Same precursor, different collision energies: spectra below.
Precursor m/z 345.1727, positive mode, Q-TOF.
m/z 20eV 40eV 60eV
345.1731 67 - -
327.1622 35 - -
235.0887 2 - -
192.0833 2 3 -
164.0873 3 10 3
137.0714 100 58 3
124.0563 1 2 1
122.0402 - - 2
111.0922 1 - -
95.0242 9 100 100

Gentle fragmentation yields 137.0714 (C7H9N2O+) as the main ion, while stronger fragmentation makes 95.0242 (C4H3N2O+) the main ion.
- Which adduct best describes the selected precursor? [M+H]+
- Main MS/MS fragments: 327.1622 C18H20FN4O+, 137.0714 C7H9N2O+, 95.0242 C4H3N2O+
- Formula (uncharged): C18H21FN4O2
- SMILES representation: CC(C)n1cc(C(=O)NC2CCCN(c3ccccc3F)C2=O)cn1
